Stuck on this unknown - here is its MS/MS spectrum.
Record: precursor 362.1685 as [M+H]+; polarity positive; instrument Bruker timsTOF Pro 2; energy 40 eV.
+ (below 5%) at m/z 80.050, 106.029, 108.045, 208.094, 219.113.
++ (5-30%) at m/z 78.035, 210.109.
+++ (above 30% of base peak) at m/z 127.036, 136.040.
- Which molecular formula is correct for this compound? C19H21F2N3O2
- Known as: N-{1-[(3,4-difluorophenyl)methyl]piperidin-4-yl}-2-methoxypyridine-3-carboxamide
- Best-matching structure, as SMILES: COc1ncccc1C(=O)NC1CCN(Cc2ccc(F)c(F)c2)CC1
